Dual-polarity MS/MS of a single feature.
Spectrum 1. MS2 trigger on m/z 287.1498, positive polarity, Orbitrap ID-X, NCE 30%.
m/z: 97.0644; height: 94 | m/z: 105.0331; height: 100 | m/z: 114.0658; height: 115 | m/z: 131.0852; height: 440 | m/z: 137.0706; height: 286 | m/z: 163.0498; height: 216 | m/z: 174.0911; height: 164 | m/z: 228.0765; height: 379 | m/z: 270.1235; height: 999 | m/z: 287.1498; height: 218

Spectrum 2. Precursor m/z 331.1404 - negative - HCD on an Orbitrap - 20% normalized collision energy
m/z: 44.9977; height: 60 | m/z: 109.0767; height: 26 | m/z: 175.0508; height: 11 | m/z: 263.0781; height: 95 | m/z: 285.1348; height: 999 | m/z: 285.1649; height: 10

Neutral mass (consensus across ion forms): 286.1425 from 287.1498 as [M+H]+, 286.1422 from 331.1404 as [M+HCOO]-
- What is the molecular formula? C15H18N4O2
- Exercise: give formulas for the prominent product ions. from the [M+H]+ precursor, 270.1235 C15H16N3O2+; 228.0765 C12H10N3O2+; 163.0498 C8H7N2O2+; 137.0706 C7H9N2O+; 105.0331 C7H5O+
- Candidate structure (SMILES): Cc1ccc(C(N)=O)cc1NC(=O)c1cnn(C(C)C)c1
